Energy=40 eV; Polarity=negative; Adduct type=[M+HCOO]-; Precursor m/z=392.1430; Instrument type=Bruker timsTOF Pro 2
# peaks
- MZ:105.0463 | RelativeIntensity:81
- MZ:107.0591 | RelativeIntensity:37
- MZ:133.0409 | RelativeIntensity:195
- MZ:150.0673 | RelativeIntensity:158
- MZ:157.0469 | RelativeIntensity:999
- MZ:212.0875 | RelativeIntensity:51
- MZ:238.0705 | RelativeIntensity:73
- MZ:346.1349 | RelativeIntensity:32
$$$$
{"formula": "C18H19F2N3O2", "smiles": "O=C(NCc1ccncc1)NC1CCCc2cc(OC(F)F)ccc21"}
